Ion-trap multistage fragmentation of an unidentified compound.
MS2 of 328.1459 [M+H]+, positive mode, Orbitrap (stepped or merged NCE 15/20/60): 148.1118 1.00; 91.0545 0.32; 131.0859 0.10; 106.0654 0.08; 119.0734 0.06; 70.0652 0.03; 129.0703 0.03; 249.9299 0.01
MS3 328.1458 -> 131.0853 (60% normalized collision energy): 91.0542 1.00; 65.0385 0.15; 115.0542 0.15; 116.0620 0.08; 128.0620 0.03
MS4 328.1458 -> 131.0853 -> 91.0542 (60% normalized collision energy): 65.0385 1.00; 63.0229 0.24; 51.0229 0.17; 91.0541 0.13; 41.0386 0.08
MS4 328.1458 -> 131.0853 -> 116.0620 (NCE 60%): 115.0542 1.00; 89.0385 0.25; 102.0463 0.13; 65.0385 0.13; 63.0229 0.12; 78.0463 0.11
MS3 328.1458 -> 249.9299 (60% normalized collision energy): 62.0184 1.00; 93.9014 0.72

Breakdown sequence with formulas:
C18H19FN3O2+ -(C8H8FN3O2)-> C10H11+ -(C3H4)-> C7H7+
C18H19FN3O2+ -(C8H8FN3O2)-> C10H11+ -(CH3)-> C9H8+
{"formula": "C18H18FN3O2", "smiles": "NC(=O)c1cc(NC(=O)NC2(Cc3ccccc3)CC2)ccc1F"}
